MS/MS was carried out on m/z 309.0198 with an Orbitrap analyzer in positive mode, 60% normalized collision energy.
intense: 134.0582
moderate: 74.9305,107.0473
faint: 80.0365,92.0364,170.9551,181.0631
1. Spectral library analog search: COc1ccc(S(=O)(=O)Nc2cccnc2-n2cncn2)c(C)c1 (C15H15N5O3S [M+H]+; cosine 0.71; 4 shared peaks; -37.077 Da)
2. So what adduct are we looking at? [M+H]+
3. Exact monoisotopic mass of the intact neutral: 308.0135
4. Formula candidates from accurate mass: C8H7F2N4O5P (+1.0 ppm), C14H6F2O6 (-2.3 ppm), C12H9ClN4O2S (-3.1 ppm), C6H8ClF3N4O5 (-3.3 ppm), C9H12N2O6S2 (-3.7 ppm); 43 CHNOPSFCl formulas within 5 ppm
5. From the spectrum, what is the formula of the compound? C12H9ClN4O2S
6. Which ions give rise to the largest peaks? 134.0582 C6H6N4+
7. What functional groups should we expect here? sulfonamide; benzene ring; pyridine; aryl chloride
8. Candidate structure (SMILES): O=S(=O)(Nc1cccn2ncnc12)c1ccccc1Cl
